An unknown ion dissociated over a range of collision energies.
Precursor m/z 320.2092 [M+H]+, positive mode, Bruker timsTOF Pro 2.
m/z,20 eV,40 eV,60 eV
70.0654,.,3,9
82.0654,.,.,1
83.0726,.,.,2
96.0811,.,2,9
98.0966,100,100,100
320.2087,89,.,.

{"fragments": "98.0966 C6H12N+", "formula": "C16H25N5O2", "name": "5-methoxy-2-[4-(1-methylpiperidin-3-yl)piperazine-1-carbonyl]pyrimidine", "smiles": "COc1cnc(C(=O)N2CCN(C3CCCN(C)C3)CC2)nc1"}
